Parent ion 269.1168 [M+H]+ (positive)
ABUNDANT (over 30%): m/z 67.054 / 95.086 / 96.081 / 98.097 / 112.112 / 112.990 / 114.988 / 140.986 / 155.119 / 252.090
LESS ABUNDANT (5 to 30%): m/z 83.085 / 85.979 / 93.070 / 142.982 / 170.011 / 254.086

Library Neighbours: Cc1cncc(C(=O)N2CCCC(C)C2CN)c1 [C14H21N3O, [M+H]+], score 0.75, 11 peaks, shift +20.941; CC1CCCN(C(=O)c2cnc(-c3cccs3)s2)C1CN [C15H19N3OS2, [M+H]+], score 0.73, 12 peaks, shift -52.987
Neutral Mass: 268.1091
Candidate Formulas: C12H17ClN4O (+1.6 ppm), C11H17N4O2P (+2.3 ppm), C10H21O6P (+7.3 ppm), C7H17FN6O2S (-8.4 ppm); 23 CHNOPSFCl formulas within 10 ppm
Formula: C12H17ClN4O
Fragments: 112.990 C4H2ClN2+; 98.097 C6H12N+; 95.086 C7H11+
Smiles: CC1CCCN(C(=O)c2ncncc2Cl)C1CN
Instrument: Bruker timsTOF Pro 2
Collision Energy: 40 eV
Ccs: 161.5
